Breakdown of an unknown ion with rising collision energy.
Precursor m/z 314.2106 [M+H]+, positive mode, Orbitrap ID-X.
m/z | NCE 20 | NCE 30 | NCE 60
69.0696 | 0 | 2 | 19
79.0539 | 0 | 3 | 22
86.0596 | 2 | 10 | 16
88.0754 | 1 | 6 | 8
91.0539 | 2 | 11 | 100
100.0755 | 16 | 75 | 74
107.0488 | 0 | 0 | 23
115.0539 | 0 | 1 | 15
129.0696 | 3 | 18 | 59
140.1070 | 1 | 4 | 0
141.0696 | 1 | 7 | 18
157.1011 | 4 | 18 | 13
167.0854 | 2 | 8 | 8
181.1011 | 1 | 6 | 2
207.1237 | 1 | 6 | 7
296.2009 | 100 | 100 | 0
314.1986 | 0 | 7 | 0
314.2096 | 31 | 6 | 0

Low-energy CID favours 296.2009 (C20H26NO+), whereas high-energy CID favours 91.0539 (C7H7+).
Formula	C20H27NO2
Smiles	c1ccccc1C(O)(CC#CCN1CCOCC1)C1CCCC1
Name	1-cyclopentyl-5-(morpholin-4-yl)-1-phenylpent-3-yn-1-ol
